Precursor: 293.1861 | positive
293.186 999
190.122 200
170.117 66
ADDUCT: [M+H]+
CANDIDATE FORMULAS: C16H24N2O3 (+0.4 ppm), C14H26F2N2S (+1.2 ppm), C9H24N8OS (-1.9 ppm), C13H25FN2O4 (-3.5 ppm), C10H25N6O2P (+4.0 ppm); 6 CHNOPSFCl formulas within 5 ppm
FORMULA: C16H24N2O3
FRAGMENTS: 190.122 C12H16NO+, 170.117 C9H16NO2+
SMILES: c1ccc(N2CCC(NC(=O)C(C)OC)CC2)c(OC)c1
INSTRUMENT: Orbitrap ID-X
COLLISION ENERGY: 20% (normalized)
